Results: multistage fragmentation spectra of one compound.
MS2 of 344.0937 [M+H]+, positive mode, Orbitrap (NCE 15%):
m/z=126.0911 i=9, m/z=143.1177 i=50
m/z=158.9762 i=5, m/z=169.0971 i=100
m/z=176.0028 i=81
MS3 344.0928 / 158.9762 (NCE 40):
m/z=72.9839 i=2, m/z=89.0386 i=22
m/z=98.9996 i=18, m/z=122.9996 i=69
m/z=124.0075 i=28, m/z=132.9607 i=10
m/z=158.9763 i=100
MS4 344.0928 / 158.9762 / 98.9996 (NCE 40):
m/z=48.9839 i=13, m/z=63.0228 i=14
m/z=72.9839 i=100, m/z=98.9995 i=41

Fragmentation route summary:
C15H20Cl2N3O2+, minus C8H15N3O2 gives C7H5Cl2+, minus C2HCl gives C5H4Cl+
Which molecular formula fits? C15H19Cl2N3O2. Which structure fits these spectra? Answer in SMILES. CC(CN1CCCC1=O)NC(=O)NCc1cccc(Cl)c1Cl.
